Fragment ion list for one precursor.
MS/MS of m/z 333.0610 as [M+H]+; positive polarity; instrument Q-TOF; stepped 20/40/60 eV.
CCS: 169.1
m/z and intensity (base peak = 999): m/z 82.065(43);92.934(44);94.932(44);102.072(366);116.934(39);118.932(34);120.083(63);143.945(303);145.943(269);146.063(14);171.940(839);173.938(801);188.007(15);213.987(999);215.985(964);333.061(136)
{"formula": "C13H18BrFN2O2", "smiles": "C(O)C1CC(F)CN1C(=O)c1cc(Br)cn1C(C)C"}
